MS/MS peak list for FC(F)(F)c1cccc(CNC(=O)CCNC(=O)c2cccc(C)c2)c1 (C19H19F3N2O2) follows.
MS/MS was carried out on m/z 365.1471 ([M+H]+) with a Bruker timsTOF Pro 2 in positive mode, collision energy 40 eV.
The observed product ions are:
91.0545 <23> | 119.0496 <100> | 148.0761 <2> | 159.0420 <8> | 230.0793 <2>
CCS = 190.2
